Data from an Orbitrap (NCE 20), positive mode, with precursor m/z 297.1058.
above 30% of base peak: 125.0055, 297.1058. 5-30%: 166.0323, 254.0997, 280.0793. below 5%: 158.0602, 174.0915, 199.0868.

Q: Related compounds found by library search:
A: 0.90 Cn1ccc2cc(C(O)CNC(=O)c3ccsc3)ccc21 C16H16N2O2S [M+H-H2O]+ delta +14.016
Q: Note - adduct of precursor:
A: [M+H-H2O]+
Q: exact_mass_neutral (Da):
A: 314.1089
Q: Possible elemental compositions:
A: C8H20FN6O2PS (+0.2 ppm), C17H18N2O2S (+0.6 ppm), C16H20ClFO3 (+1.9 ppm), C14H16F6O (-4.6 ppm), C15H23O3PS (-4.7 ppm); 25 CHNOPSFCl formulas within 5 ppm
Q: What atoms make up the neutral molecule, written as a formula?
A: C17H18N2O2S
Q: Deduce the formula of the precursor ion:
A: C17H17N2OS+
Q: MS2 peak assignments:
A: 280.0793 C17H14NOS+, 199.0868 C12H11N2O+, 174.0915 C11H12NO+, 166.0323 C8H8NOS+, 158.0602 C10H8NO+, 125.0055 C6H5OS+
Q: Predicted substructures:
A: amide, alcohol, benzene ring, indole, thiophene
Q: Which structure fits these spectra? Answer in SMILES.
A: Cc1csc(C(=O)NCC(O)c2cn(C)c3ccccc23)c1
